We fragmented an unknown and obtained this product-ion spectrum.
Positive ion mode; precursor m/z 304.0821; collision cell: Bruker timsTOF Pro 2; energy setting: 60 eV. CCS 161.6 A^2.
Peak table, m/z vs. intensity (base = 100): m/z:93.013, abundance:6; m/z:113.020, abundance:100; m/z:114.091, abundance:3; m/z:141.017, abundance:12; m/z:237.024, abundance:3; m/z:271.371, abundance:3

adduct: [M+H]+
formula: C13H15F2NO3S
smiles: C1CN(C(=O)c2cc(F)cc(F)c2)C(C)C(C)S1(=O)=O
